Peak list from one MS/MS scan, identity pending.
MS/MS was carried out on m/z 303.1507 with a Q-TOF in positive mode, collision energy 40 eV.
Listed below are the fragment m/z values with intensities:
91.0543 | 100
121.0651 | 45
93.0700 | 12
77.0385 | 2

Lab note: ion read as [M+H]+, so M = 303.1507 - 1.0073 = 302.1434 Da.
Taking C17H19FN2O2 from the 32 candidates at 10 ppm (+1.2 ppm error, RDBE 9).
Peak-by-peak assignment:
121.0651 C8H9O+, loss of C9H11FN2O
93.0700 C7H9+, loss of C10H11FN2O2
91.0543 C7H7+, loss of C10H13FN2O2; benzyl/tropylium
Product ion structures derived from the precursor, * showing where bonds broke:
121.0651 *Cc1ccccc1OC
Note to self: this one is COc1ccccc1CNC(=O)NCCc1ccc(F)cc1, C17H19FN2O2.
